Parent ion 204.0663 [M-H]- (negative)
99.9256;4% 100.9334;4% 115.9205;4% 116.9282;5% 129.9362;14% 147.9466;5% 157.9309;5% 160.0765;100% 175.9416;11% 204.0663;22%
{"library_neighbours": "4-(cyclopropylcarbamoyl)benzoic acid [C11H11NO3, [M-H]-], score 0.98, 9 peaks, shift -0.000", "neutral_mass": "205.0739", "formula": "C11H11NO3", "fragments": "160.0765 C10H10NO-", "smiles": "O=C(O)c1cccc(C(=O)NC2CC2)c1", "instrument": "Orbitrap ID-X", "collision_energy": "NCE 20%"}
